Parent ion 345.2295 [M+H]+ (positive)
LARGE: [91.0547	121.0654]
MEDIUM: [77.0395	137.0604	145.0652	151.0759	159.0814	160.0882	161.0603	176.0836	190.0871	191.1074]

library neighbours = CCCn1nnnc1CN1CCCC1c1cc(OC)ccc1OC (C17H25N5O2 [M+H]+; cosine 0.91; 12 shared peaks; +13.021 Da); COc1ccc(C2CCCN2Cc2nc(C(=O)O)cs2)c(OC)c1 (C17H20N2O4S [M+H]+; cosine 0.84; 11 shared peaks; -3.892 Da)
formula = C19H28N4O2
smiles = COc1ccc(OC)c(C2CCCN2Cc2ncnn2C(C)(C)C)c1
instrument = Bruker timsTOF Pro 2
collision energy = 60 eV
